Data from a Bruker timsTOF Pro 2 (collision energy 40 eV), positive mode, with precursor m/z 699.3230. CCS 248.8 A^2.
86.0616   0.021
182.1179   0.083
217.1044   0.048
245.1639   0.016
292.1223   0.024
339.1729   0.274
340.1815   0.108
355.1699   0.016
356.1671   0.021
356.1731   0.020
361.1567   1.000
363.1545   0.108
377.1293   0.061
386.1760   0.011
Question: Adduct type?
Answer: [2M+Na]+
Question: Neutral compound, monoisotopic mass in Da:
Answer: 338.1664
Question: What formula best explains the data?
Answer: C17H26N2O3S
Question: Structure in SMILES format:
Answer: Cc1cc(C)c(N2CCC(N(C)CCS(C)(=O)=O)C2=O)c(C)c1
